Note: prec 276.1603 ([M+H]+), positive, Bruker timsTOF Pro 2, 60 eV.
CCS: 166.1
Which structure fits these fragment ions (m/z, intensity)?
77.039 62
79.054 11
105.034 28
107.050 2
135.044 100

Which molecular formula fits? C16H21NO3. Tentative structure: CC1(C)C(NCc2ccc3c(c2)OCO3)C2CCOC21. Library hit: N-[(1,3-dioxaindan-5-yl)methyl]-7,7-dimethyl-2-oxabicyclo[3.2.0]heptan-6-amine.
